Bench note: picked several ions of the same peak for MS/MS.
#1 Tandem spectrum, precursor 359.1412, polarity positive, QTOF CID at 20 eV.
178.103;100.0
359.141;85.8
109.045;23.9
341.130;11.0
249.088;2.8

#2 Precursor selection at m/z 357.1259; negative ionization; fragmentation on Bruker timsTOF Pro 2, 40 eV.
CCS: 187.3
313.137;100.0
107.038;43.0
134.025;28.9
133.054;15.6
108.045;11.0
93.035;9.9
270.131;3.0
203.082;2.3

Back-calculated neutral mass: 358.1339 from 359.1412 as [M+H]+; 358.1332 from 357.1259 as [M-H]-.
Neutral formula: C19H19FN2O4. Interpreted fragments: from the [M+H]+ precursor, 341.130 C19H18FN2O3+; 178.103 C11H13FN+; 109.045 C7H6F+. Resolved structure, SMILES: c1(C(=O)O)cc(NC(=O)C2CCCN2Cc2ccc(F)cc2)ccc1O. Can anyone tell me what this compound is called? 5-{1-[(4-fluorophenyl)methyl]pyrrolidine-2-amido}-2-hydroxybenzoic acid.
